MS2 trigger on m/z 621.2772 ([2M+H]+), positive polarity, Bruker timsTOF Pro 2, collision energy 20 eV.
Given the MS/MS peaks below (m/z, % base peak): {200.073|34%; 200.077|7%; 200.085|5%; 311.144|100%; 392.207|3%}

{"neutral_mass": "310.1351", "formula": "C15H22N2O3S", "smiles": "O=C(NCCS(=O)(=O)Cc1ccccc1)NC1CCCC1"}
